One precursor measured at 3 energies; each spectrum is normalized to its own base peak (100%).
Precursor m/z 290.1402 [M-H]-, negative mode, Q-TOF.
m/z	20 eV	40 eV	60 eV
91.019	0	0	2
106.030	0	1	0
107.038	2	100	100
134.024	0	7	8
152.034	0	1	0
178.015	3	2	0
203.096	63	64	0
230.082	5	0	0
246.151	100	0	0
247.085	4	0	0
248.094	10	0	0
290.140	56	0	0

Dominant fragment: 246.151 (C15H20NO2-) at low energy, 107.038 (C6H5NO-) at high energy.
Identify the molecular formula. C16H21NO4. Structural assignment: CC(C)Oc1ccc(C(=O)O)cc1NC(=O)C(C)C1CC1. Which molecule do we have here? 3-(2-cyclopropylpropanamido)-4-(propan-2-yloxy)benzoic acid.
